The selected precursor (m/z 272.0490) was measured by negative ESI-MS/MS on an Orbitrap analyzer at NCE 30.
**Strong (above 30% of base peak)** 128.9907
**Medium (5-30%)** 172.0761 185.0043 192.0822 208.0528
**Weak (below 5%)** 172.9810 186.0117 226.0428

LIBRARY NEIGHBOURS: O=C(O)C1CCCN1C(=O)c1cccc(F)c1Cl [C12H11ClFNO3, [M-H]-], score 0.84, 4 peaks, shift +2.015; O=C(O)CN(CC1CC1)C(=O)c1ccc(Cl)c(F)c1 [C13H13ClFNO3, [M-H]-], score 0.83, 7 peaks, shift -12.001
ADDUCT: [M-H]-
CANDIDATE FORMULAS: C8H12ClN7S (-0.2 ppm), C12H13ClFNO3 (-1.9 ppm), C13H11N3O2S (-3.4 ppm), C11H5F2N7 (-4.3 ppm); 15 CHNOPSFCl formulas within 5 ppm
FORMULA: C12H13ClFNO3
FRAGMENTS: 192.0822 C11H11FNO-; 172.0761 C11H10NO-; 128.9907 C6H3ClF-
SMILES: CCC(C(=O)O)N(C)C(=O)c1ccc(Cl)c(F)c1
NAME: 2-[1-(4-chloro-3-fluorophenyl)-N-methylformamido]butanoic acid
